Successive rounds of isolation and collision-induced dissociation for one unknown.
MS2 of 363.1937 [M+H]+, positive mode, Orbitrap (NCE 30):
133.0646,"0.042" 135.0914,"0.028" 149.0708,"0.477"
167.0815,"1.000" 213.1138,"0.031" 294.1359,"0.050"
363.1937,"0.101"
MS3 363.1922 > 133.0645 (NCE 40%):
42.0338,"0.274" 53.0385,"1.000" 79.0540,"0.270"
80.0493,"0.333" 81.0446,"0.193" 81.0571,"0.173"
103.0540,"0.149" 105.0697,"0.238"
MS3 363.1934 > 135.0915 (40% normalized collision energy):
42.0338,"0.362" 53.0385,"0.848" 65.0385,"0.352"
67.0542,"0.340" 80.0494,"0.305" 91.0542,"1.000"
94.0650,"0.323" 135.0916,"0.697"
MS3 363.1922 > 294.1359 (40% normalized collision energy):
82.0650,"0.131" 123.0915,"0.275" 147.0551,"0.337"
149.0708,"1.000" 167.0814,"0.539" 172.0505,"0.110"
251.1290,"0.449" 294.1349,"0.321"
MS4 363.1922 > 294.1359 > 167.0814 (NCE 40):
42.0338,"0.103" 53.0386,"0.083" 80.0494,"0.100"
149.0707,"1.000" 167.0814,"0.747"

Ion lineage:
C20H23N6O+ -(C4H7N)-> C16H16N5O+
Formula: C20H22N6O
Smiles: Cn1nc(C(=O)Nc2nc3ccccc3nc2N2CCCC2)cc1C1CC1
